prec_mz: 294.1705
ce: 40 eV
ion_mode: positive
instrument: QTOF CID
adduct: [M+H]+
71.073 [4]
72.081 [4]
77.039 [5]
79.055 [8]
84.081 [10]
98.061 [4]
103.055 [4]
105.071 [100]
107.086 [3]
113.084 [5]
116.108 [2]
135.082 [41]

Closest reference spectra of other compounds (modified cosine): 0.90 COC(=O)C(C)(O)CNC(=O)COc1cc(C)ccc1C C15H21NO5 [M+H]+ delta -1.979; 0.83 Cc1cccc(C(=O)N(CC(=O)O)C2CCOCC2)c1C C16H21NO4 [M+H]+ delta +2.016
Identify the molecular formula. C16H23NO4
Structure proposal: COC(=O)C(NC(=O)COc1c(C)cccc1C)C(C)C
